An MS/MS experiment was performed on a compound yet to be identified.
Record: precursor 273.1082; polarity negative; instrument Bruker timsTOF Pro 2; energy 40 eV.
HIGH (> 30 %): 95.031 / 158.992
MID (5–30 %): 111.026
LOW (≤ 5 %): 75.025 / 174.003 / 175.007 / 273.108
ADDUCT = [M-H]-
NEUTRAL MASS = 274.1151
PRECURSOR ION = C12H18FN2O2S-
FORMULA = C12H19FN2O2S
SMILES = C(C)C(N)(CC)CNS(=O)(=O)c1cccc(F)c1
